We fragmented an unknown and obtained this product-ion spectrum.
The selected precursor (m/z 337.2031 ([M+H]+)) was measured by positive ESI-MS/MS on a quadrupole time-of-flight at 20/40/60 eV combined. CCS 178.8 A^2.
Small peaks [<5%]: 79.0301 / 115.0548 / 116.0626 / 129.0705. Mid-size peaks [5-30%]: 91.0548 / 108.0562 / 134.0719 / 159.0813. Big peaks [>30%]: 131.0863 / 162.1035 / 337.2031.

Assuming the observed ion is [M+H]+, M is 337.2031 - 1.0073 = 336.1958 Da.
Within 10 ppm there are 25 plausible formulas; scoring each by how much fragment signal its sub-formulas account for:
C17H25FN4O2 -1.0 ppm, 98%
C20H24N4O +2.4 ppm, 98%
C17H28N4OS -7.6 ppm, 98%
Tied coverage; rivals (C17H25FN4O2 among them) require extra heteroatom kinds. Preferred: C20H24N4O, +2.4 ppm, RDBE 11.
Fragment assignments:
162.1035 C9H12N3+, loss of C11H13NO
159.0813 C11H11O+, loss of C9H14N4
134.0719 C7H8N3+, loss of C13H17NO
131.0863 C10H11+, loss of C10H14N4O
129.0705 C10H9+, loss of C10H16N4O
116.0626 C9H8+, loss of C11H17N4O
108.0562 C5H6N3+, loss of C15H19NO
79.0301 C4H3N2+, loss of C16H22N2O
Solution: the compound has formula C20H24N4O and SMILES CC1(c2ccccc2C(=O)NC2CCCN(c3ncccn3)C2)CC1.
Isomers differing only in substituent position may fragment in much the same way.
